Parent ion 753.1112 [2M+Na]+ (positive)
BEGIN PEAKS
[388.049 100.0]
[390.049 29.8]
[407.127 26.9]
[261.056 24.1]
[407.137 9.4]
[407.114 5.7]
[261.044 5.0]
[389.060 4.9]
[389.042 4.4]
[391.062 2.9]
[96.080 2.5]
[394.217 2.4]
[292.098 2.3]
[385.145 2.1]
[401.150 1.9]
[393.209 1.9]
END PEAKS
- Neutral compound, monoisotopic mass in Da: 365.0601
- Formula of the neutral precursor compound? C16H16ClN3O3S
- DBE: 10
- Identify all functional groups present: amide; lactam; benzene ring; thiazole; aryl chloride
- Predicted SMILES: O=C(NC1CCCNC1=O)c1csc(COc2ccc(Cl)cc2)n1
- Compound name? 2-[(4-chlorophenoxy)methyl]-N-(2-oxopiperidin-3-yl)-1,3-thiazole-4-carboxamide
- Instrument: Bruker timsTOF Pro 2
- CE: stepped 20/40/60 eV
- CCS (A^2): 264.8
